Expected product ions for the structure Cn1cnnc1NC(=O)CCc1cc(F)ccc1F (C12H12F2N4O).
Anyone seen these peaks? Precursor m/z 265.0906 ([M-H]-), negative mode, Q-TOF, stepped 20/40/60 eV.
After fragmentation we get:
m/z=83.037, I=133 = C2H3N4- / m/z=93.016, I=40 / m/z=97.052, I=325 = C3H5N4- / m/z=139.036, I=30 = C8H5F2- / m/z=161.041, I=66 / m/z=161.052, I=161 / m/z=189.045, I=40 / m/z=201.057, I=51 = C10H6FN4- / m/z=217.089, I=210 = C11H10FN4- / m/z=218.075, I=51 / m/z=245.084, I=999 = C12H10FN4O- / m/z=265.090, I=345 = C12H11F2N4O-
CCS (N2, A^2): 160.0
